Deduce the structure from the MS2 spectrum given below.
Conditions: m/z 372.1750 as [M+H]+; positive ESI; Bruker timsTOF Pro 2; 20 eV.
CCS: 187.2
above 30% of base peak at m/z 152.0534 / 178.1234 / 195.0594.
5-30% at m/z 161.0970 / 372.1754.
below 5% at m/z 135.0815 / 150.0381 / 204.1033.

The [M+H]+ assignment implies a neutral mass of 372.1750 - 1.0073 = 371.1677 Da.
Accurate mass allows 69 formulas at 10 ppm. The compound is C20H25N3O2S (+2.6 ppm, 10 rings plus double bonds).
Given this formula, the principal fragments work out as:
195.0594 C9H11N2OS+, loss of C11H15NO
178.1234 C11H16NO+, loss of C9H10N2OS
161.0970 C11H13O+, loss of C9H13N3OS
152.0534 C8H10NS+, loss of C12H16N2O2
135.0815 C9H11O+, loss of C11H15N3OS
Fragment-to-structure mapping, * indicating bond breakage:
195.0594 *C(=O)NC(c1nc(C)cs1)C1CC1
178.1234 *N1CCCc2cc(OC)ccc2C1
161.0970 *CCCc1cc(OC)ccc1C*
152.0534 *C(c1nc(C)cs1)C1CC1
Correct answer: COc1ccc2c(c1)CCCN(C(=O)NC(c1nc(C)cs1)C1CC1)C2 with formula C20H25N3O2S
Without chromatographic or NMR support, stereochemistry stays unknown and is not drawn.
